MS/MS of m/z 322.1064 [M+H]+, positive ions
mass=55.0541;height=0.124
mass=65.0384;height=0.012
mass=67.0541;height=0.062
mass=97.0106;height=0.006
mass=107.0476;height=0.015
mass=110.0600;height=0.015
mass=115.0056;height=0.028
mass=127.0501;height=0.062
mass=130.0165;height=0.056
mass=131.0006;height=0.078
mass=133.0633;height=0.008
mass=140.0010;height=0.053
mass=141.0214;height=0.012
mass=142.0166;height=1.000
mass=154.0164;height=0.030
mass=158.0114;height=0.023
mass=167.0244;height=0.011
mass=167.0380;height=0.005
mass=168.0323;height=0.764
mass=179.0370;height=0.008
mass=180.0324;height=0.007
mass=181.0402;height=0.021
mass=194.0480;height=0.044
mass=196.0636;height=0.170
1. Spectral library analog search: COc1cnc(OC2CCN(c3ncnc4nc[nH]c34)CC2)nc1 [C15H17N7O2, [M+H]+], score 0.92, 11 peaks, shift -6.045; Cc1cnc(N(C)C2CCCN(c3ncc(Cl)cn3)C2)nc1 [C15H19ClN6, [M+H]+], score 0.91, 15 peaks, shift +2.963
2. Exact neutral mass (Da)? 321.0993
3. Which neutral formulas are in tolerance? C14H16ClN5O2 (-0.4 ppm), C14H24ClNOS2 (+1.1 ppm), C20H16FNS (+1.2 ppm), C9H16ClF4N5O (+3.7 ppm); 33 CHNOPSFCl formulas within 5 ppm
4. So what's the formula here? C14H16ClN5O2
5. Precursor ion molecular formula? C14H17ClN5O2+
6. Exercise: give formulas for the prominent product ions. 196.0636 C9H11ClN3+; 168.0323 C7H7ClN3+; 142.0166 C5H5ClN3+
7. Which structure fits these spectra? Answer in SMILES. COc1cnc(OC2CCN(c3ncc(Cl)cn3)CC2)nc1
8. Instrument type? Orbitrap ID-X
9. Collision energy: NCE 60%
